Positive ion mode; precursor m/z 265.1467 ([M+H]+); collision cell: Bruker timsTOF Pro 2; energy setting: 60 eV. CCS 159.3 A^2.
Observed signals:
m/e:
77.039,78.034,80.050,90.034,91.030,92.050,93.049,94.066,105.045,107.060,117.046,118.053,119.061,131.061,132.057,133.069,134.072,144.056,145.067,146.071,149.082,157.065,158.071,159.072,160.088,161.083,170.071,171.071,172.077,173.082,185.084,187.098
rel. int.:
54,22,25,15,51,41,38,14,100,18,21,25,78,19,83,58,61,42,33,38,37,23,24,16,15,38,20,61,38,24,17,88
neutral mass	264.1386
precursor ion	C13H18FN4O+
fragments	187.098 C10H11N4+, 146.071 C8H8N3+, 119.061 C7H7N2+, 92.050 C6H6N+, 77.039 C3H6FO+
formula	C13H17FN4O
rdbe	7
groups	alcohol, aniline nitrogen, nitrile, piperidine
name	3-[3-fluoro-3-(hydroxymethyl)piperidin-1-yl]-5,6-dimethylpyridazine-4-carbonitrile
smiles	Cc1nnc(N2CCCC(F)(CO)C2)c(C#N)c1C
